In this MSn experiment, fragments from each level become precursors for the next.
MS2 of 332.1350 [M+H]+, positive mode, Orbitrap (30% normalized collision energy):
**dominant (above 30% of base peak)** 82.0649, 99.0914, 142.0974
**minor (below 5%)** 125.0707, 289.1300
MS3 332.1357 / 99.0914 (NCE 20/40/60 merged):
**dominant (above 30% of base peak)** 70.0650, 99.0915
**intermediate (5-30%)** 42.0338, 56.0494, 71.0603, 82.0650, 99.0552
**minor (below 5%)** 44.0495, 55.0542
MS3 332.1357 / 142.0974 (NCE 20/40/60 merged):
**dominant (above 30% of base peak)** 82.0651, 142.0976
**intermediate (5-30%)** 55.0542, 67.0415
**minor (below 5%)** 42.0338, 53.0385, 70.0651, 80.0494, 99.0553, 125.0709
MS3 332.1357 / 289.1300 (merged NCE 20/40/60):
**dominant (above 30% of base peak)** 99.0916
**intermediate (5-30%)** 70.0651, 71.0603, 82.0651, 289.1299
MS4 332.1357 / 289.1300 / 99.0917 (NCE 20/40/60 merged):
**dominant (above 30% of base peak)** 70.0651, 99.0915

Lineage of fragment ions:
C15H18N5O4+, minus C10H7N3O4 gives C5H11N2+
C15H18N5O4+, minus C9H6N2O3 gives C6H12N3O+
C15H18N5O4+, minus CHNO gives C14H17N4O3+, minus C9H6N2O3 gives C5H11N2+
{"formula": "C15H17N5O4", "smiles": "NC(=O)NC1CCN(Cc2nc(-c3ccc4c(c3)OCO4)no2)C1"}
